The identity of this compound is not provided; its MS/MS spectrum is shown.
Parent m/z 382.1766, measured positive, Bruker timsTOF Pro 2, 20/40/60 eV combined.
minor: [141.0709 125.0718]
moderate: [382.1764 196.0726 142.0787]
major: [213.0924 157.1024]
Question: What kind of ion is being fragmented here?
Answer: [M+H]+
Question: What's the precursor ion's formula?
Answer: C21H24N3O4+
Question: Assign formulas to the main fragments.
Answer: 213.0924 C14H13O2+; 196.0726 C8H10N3O3+; 157.1024 C12H13+; 142.0787 C11H10+; 141.0709 C11H9+
Question: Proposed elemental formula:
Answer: C21H23N3O4
Question: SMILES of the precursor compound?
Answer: CC(C)c1cccc(-c2ccc(C(=O)N3CCCC4(C3)NC(=O)NC4=O)o2)c1
